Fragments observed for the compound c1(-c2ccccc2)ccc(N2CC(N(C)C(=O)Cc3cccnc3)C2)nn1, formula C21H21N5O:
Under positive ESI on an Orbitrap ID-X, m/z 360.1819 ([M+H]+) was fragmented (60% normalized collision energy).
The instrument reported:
44.0495:19[C2H6N+] 70.0650:12[C4H8N+] 80.0494:6[C5H6N+]
92.0493:10[C6H6N+] 95.0490:5[C6H7O+] 107.0603:9[C6H7N2+]
115.0541:8 120.0442:10[C7H6NO+] 130.0650:6
155.0602:18[C10H7N2+] 157.0758:4[C10H9N2+] 183.0916:7[C12H11N2+]
184.0869:11[C11H10N3+] 198.1022:4[C12H12N3+] 210.1025:100[C13H12N3+]
246.1023:5
